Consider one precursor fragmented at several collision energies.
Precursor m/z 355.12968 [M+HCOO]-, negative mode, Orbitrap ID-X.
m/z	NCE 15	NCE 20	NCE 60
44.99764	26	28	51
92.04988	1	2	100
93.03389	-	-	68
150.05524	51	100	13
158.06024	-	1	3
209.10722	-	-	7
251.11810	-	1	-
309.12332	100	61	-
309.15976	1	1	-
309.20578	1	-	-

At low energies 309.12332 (C18H17N2O3-) dominates the spectrum; 92.04988 (C6H6N-) does so at high energies.
{"fragments": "309.12332 C18H17N2O3-, 93.03389 C6H5O-, 92.04988 C6H6N-", "formula": "C18H18N2O3", "smiles": "O=C(COc1ccccc1)NC1CC(=O)N(c2ccccc2)C1"}
